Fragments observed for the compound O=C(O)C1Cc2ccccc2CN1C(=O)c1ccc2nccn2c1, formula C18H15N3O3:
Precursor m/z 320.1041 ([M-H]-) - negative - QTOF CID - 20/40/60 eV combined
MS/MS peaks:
- +++, above 30% of base peak: 276.115 [C17H14N3O-]
- ++, 5-30%: 117.045 [C7H5N2-] 256.088 [C17H10N3-] 258.103 [C17H12N3-] 259.091 320.103 [C18H14N3O3-]
- +, below 5%: 133.040 146.048 [C8H6N2O-]
CCS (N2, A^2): 188.9
